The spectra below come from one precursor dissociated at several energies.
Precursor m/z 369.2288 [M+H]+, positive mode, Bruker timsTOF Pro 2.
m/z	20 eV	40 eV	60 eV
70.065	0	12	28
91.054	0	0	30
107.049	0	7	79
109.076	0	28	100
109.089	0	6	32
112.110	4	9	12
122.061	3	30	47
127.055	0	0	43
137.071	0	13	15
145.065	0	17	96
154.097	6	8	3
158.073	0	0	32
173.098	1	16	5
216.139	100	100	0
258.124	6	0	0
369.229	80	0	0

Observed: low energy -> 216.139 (C14H18NO+) base peak; high energy -> 109.076 (C6H9N2+) base peak.
- From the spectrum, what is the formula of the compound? C21H28N4O2
- Translate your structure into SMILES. Cc1nn(C)cc1CC(=O)NC1CC2(CCN(C)CC2)Oc2ccccc21
